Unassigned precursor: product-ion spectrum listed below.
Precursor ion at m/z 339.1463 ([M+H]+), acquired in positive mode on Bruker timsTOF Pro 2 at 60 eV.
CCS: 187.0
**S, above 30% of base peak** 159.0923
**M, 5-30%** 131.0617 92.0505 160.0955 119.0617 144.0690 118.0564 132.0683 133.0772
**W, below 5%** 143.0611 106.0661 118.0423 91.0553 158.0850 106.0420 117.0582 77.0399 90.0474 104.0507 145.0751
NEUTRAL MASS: 338.1379
PRECURSOR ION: C18H19N4O3+
DIAGNOSTIC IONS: 77.0399 = phenyl
FORMULA: C18H18N4O3
SMILES: Cc1cc(C(=O)NCCc2nc3ccccc3n2C)ccc1[N+](=O)[O-]
